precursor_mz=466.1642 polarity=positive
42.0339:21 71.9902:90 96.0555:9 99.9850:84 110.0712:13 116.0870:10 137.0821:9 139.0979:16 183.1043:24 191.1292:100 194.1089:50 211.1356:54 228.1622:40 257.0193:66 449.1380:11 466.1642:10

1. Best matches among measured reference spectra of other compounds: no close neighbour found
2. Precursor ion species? [M+H]+
3. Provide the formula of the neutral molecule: C20H22F3N7OS
4. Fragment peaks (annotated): 228.1622 C10H19FN5+, 211.1356 C10H16FN4+, 194.1089 C10H13FN3+, 191.1292 C10H15N4+, 183.1043 C8H12FN4+
5. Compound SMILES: N1(c2c(NC(=O)c3nc(-c4c(F)cccc4F)sc3N)cnn2C)CCC(N)C(F)CC1
6. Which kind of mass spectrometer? Orbitrap ID-X, MSn scans merged into one pseudo-MS2
7. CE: NCE 20/30/40/60 merged
